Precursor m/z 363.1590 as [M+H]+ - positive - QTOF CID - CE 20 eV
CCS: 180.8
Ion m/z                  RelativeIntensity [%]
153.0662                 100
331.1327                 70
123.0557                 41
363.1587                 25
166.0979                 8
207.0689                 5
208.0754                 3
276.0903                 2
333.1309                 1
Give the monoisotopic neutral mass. 362.1510
Which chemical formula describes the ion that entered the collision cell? C18H24ClN4O2+
Assign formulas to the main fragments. 331.1327 C17H20ClN4O+; 207.0689 C11H12ClN2+; 166.0979 C8H12N3O+; 153.0662 C7H9N2O2+; 123.0557 C6H7N2O+
Which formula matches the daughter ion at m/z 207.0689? C11H12ClN2+
What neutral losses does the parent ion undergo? CH4O (methanol) to 331.1327
Empirical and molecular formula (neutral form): C18H23ClN4O2
How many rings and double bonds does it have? 9
Functional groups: amide, methoxy, aniline nitrogen, benzene ring, pyrazole, aryl chloride
Q: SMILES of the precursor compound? COCc1nn(C)cc1C(=O)N1CCCN(c2ccccc2Cl)CC1
